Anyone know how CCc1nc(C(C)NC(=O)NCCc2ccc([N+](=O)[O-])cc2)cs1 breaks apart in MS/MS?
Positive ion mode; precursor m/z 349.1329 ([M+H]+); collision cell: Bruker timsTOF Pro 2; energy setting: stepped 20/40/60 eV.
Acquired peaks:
high: m/z 140.053 [C7H10NS+]
mid: m/z 85.011, 125.030 [C6H7NS+], 157.080 [C7H13N2S+], 183.059 [C8H11N2OS+]
low: m/z 349.134 [C16H21N4O3S+]
